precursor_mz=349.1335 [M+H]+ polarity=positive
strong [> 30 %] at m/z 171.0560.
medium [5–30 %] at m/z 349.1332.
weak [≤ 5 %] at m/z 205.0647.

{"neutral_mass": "348.1256", "candidate_formulas": "C24H16N2O (-0.1 ppm), C16H17F5N2O (+0.3 ppm), C16H20N4O3S (+1.8 ppm), C18H18F2N2O3 (-6.7 ppm); 88 CHNOPSFCl formulas within 10 ppm", "formula": "C16H20N4O3S", "groups": "amide, sulfonamide, benzene ring, piperidine, pyrazole", "smiles": "C1(NS(C)(=O)=O)CCN(C(=O)c2cnn(-c3ccccc3)c2)CC1", "name": "N-[1-(1-phenyl-1H-pyrazole-4-carbonyl)piperidin-4-yl]methanesulfonamide", "instrument": "Bruker timsTOF Pro 2", "collision_energy": "20 eV", "ccs": "184.1"}
